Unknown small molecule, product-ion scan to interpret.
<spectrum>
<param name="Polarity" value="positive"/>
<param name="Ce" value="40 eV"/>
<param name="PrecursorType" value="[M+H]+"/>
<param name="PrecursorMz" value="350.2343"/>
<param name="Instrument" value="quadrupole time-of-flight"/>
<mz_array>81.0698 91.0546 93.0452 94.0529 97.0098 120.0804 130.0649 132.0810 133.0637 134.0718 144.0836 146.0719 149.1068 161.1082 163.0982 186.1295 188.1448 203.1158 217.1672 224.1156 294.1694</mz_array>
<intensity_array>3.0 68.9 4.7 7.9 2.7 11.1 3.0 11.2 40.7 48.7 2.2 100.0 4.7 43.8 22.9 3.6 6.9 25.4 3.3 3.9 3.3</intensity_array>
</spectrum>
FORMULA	C21H27N5
SMILES	CC1(C)CC(NCCc2nnc3ccccn23)CN1Cc1ccccc1
